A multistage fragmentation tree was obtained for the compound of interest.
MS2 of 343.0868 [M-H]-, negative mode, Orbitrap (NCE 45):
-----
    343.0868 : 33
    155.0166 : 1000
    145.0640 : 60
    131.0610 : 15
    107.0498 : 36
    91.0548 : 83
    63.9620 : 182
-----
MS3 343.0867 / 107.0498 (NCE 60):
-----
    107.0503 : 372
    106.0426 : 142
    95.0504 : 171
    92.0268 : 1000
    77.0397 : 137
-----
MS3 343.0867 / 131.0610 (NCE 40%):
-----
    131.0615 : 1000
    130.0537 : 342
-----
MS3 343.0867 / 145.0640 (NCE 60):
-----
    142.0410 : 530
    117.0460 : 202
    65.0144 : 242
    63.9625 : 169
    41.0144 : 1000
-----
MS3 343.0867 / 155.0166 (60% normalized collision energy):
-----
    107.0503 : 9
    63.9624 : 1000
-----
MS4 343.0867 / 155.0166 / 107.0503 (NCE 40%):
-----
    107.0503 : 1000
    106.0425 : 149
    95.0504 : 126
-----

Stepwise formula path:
C16H15N4O3S-, minus C8H8NO3S gives C8H7N3-
C16H15N4O3S-, minus C9H8N4O gives C7H7O2S-, minus OS gives C7H7O-
{"formula": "C16H16N4O3S", "smiles": "Cc1ccc(S(=O)(=O)Nc2cccc(-n3cn[nH]c3=O)c2C)cc1", "name": "4-methyl-N-[2-methyl-3-(5-oxo-4,5-dihydro-1H-1,2,4-triazol-4-yl)phenyl]benzene-1-sulfonamide"}
